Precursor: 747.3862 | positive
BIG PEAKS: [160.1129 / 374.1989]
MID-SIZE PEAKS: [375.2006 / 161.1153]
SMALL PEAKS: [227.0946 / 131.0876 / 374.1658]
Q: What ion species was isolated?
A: [2M+H]+
Q: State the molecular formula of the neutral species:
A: C22H23N5O
Q: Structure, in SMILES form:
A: Cc1ccc2c(c1)c(=O)n(C)c1nnc(CN3CCCC3c3ccccc3)n21
Q: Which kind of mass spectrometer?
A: Bruker timsTOF Pro 2
Q: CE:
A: 40 eV
Q: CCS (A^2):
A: 268.5
